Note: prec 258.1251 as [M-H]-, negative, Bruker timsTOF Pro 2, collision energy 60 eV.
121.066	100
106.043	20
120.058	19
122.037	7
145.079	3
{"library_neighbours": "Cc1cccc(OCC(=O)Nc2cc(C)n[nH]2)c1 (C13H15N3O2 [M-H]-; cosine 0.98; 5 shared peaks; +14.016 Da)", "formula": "C14H17N3O2", "name": "2-(3,5-dimethylphenoxy)-N-(3-methyl-1H-pyrazol-5-yl)acetamide", "smiles": "Cc1cc(C)cc(OCC(=O)Nc2cc(C)n[nH]2)c1"}
